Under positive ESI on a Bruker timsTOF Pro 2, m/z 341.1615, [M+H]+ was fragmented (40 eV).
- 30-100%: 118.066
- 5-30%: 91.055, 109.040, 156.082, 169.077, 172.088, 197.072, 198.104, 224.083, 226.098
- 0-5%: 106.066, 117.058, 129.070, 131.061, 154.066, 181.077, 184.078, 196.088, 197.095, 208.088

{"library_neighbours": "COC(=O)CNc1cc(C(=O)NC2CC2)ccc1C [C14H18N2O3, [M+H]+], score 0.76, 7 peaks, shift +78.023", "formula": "C18H20N4O3", "fragments": "198.104 C12H12N3+; 118.066 C8H8N+; 91.055 C7H7+", "diagnostic_ions": "91.055 = benzyl/tropylium", "smiles": "c1ccc(NCc2nc(-c3ccoc3)no2)c(CN2CCOCC2)c1"}
